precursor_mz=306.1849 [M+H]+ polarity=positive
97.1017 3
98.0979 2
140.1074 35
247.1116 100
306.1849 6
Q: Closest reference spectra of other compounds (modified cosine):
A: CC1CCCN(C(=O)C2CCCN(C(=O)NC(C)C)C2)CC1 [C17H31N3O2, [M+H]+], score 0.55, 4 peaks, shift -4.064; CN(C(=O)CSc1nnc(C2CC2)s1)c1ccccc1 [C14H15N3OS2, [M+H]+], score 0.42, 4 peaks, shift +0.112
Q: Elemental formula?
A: C13H27N3O3S
Q: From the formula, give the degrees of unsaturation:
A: 2
Q: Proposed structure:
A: CC(C)NS(=O)(=O)CCNC(=O)N1CCC(C)C(C)C1
Q: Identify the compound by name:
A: 3,4-dimethyl-N-{2-[(propan-2-yl)sulfamoyl]ethyl}piperidine-1-carboxamide
Q: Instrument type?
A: Bruker timsTOF Pro 2
Q: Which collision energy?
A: 20 eV
Q: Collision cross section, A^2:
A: 173.0
